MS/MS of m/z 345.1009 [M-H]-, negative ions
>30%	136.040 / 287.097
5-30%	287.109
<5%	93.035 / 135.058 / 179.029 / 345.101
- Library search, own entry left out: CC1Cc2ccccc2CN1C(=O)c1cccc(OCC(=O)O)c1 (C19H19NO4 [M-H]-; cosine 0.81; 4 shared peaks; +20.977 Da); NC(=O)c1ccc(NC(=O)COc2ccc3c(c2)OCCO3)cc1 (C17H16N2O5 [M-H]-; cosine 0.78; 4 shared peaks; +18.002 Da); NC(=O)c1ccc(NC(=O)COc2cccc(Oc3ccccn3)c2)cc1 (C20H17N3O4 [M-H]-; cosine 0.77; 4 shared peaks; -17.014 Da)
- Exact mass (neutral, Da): 346.1084
- Neutral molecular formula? C18H19ClN2O3
- Ring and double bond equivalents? 10
- Which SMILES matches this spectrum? NC(=O)c1ccc(OCC(=O)NCCCc2ccc(Cl)cc2)cc1
- MS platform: Bruker timsTOF Pro 2
- Which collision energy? 20 eV
- Collision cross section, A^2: 184.6
